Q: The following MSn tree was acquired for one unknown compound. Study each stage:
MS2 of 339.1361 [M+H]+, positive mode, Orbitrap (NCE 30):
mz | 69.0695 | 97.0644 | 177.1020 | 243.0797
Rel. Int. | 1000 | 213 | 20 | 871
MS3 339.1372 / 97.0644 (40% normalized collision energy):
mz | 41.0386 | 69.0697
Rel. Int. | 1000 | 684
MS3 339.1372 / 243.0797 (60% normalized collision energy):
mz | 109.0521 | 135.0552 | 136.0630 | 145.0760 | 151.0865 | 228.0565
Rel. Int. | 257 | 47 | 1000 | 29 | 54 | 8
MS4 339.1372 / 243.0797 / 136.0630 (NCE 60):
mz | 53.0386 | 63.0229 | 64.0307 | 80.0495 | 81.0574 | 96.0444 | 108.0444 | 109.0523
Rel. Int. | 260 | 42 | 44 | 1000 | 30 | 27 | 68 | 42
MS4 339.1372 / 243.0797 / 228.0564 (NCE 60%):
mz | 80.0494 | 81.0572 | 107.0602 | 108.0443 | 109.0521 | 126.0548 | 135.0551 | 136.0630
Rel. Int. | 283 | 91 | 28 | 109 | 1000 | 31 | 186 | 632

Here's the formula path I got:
C16H23N2O4S+, minus C10H14N2O3S gives C6H9O+
C16H23N2O4S+, minus C6H8O gives C10H15N2O3S+, minus C3H7O2S gives C7H8N2O+
C16H23N2O4S+, minus C6H8O gives C10H15N2O3S+, minus CH3 gives C9H12N2O3S+
formula: C16H22N2O4S
smiles: COc1ccc(N2CCCS2(=O)=O)cc1NC(=O)C1CCCC1
